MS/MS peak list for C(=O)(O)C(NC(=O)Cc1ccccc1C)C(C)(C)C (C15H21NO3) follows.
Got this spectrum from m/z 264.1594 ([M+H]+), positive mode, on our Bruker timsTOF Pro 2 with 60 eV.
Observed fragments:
69.0702 57
70.0657 48
71.0729 77
77.0387 489
79.0545 300
86.0962 169
103.0544 289
105.0699 999
